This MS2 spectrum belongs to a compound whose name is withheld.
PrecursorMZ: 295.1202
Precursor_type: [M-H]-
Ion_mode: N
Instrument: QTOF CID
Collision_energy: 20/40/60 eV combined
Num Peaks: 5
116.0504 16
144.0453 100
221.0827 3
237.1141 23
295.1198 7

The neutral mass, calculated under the [M-H]- assumption, is 295.1202 + 1.0073 = 296.1275 Da.
A 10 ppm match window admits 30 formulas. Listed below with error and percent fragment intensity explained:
C16H16N4O2 +0.5 ppm, 100%
C14H21N2O3P -5.1 ppm, 100%
C15H21ClN2O2 -5.7 ppm, 100%
C9H13FN10O +5.7 ppm, 100%
Tied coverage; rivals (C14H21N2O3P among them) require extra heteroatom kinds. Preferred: C16H16N4O2, +0.5 ppm, RDBE 11.
Fragment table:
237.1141 C14H13N4-, loss of C2H2O2
221.0827 C13H9N4-, loss of C3H6O2 (methyl acetate or propionic acid)
144.0453 C9H6NO-, loss of C7H9N3O
116.0504 C8H6N-, loss of C8H9N3O2
Structural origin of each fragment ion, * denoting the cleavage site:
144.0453 *Oc1cnc2ccccc2c1
Our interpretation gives N-(1,3-dimethyl-1H-pyrazol-5-yl)-2-(quinolin-3-yloxy)acetamide (C16H16N4O2): Cc1cc(NC(=O)COc2cnc3ccccc3c2)n(C)n1
